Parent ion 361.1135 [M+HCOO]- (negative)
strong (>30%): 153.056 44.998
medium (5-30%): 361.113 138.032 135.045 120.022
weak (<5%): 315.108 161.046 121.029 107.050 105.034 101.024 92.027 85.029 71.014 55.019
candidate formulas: C12H22F2O5S (-1.0 ppm), C9H21ClN4O6 (+1.1 ppm), C14H20O8 (-1.6 ppm), C15H24O3S2 (-4.4 ppm); 25 CHNOPSFCl formulas within 5 ppm
formula: C14H20O8
fragments: 153.056 C8H9O3-; 138.032 C7H6O3-; 135.045 C8H7O2-; 120.022 C7H4O2-; 44.998 CHO2-
class: Organooxygen compounds / Carbohydrates and carbohydrate conjugates
groups: alcohol, methoxy, glycoside, benzene ring
name: vanilloloside
smiles: COc1cc(CO)ccc1OC1OC(CO)C(O)C(O)C1O
instrument: Orbitrap ID-X, MSn scans merged into one pseudo-MS2
collision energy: NCE 15/20/40/60 merged
